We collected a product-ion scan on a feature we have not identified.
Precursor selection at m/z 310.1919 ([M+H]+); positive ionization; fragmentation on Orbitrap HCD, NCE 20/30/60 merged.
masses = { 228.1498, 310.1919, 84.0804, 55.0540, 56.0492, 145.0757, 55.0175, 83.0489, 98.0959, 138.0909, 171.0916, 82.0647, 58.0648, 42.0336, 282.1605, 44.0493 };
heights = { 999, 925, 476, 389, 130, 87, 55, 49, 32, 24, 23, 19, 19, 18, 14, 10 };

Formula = C19H23N3O
Smiles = O=C(C1CCC1)N1CCC(c2cnn(-c3ccccc3)c2)CC1
Name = 1-CYCLOBUTANECARBONYL-4-(1-PHENYL-1H-PYRAZOL-4-YL)PIPERIDINE
